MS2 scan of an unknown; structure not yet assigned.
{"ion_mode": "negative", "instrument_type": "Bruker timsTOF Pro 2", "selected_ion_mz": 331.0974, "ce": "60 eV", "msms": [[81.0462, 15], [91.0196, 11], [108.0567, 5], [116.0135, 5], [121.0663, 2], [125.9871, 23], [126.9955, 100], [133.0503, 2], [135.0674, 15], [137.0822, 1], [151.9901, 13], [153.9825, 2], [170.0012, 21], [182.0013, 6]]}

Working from [M-H]-: M = 331.0974 + 1.0073 = 332.1047 Da.
Accurate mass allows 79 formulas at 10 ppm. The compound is C16H17ClN4O2 (+2.0 ppm, 10 rings plus double bonds).
The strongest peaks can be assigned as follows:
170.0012 C7H5ClNO2-, loss of C9H11N3
151.9901 C7H3ClNO-, loss of C9H13N3O
135.0674 C6H7N4-, loss of C10H9ClO2
126.9955 C6H4ClO-, loss of C10H12N4O
91.0196 C6H3O-, loss of C10H13ClN4O
Explained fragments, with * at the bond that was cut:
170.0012 *NC(=O)c1cc(Cl)ccc1O
151.9901 *NC(=O)c1cc(Cl)ccc1*
126.9955 *c1cc(Cl)ccc1O
91.0196 *c1ccc(O)c(*)c1
It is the C16H17ClN4O2 compound drawn as n1nc(C2CC2)n(C2CC2)c1CNC(=O)c1cc(Cl)ccc1O.
